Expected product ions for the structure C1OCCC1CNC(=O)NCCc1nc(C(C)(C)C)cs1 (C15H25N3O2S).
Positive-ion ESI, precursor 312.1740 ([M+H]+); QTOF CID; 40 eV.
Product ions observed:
82.065 0.02 / 115.033 0.02 / 141.050 0.06 / 152.053 0.03 / 153.062 0.12 / 155.077 0.07 / 156.085 0.17 / 168.085 1.00 / 170.082 0.05 / 185.111 0.04 / 211.090 0.86 / 213.087 0.05
CCS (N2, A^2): 176.3
